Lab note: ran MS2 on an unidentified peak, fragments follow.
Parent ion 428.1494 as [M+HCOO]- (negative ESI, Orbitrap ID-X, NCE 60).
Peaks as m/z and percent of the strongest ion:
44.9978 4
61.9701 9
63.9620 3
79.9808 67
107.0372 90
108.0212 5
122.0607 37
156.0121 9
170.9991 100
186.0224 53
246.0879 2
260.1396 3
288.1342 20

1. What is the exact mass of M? 383.1515
2. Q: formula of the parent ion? C18H26N3O7S-
3. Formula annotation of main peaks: 170.9991 C6H5NO3S-, 107.0372 C6H5NO-, 79.9808 H2NO2S-
4. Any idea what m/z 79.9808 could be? H2NO2S-
5. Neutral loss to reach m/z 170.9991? C12H21N2O4
6. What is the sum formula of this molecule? C17H25N3O5S
7. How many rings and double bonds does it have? 7
8. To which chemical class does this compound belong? Benzenoids > Benzene and substituted derivatives > Benzenesulfonamides
9. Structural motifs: amide, methoxy, tertiary amine, sulfonamide, benzene ring, pyrrolidine
10. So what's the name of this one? Veralipride
11. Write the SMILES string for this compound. C=CCN1CCCC1CNC(=O)c1cc(S(N)(=O)=O)cc(OC)c1OC
